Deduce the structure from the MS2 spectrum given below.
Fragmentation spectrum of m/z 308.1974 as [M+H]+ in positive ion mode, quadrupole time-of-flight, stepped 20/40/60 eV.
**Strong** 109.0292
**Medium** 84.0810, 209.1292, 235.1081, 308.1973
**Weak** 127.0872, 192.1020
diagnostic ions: 84.0810 = tetrahydropyridinium (piperidine type)
formula: C16H25N3O3
rdbe: 6
groups: amide; urea; piperidine; furan
smiles: Cc1occc1C(=O)NC1CCN(C(=O)NCC(C)C)CC1
name: 4-(2-methylfuran-3-amido)-N-(2-methylpropyl)piperidine-1-carboxamide
